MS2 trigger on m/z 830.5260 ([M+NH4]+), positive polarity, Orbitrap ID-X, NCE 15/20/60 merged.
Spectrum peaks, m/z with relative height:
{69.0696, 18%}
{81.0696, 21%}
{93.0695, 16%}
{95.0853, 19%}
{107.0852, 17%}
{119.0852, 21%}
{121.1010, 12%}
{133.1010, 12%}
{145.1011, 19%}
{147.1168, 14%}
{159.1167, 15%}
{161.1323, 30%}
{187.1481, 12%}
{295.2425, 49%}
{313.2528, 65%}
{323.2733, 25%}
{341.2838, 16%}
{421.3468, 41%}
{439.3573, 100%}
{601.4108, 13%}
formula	C43H72O14
groups	alcohol, methoxy, glycoside, steroid-type tetracycle
smiles	COC1C=C2C(CCC(OC3OC(CO)C(O)C(O)C3O)C2(C)C)C2(C)CCC3(C)C(C(C)C(O)C(C=C(C)C)OC4OC(CO)C(O)C(O)C4O)CCC3(C)C12
name	Karaviloside V
